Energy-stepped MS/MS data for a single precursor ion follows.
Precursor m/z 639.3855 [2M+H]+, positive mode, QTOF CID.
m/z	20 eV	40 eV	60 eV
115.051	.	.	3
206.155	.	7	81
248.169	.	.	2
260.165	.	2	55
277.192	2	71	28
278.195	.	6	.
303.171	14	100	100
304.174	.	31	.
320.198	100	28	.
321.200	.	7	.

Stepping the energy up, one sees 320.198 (C17H26N3O3+) lose its lead to 303.171 (C17H23N2O3+).
- What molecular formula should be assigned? C17H25N3O3
- Output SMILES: COc1cccc(CC2CCN(C(=O)CCNC(N)=O)CC2)c1
- Which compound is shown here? (3-{4-[(3-methoxyphenyl)methyl]piperidin-1-yl}-3-oxopropyl)urea
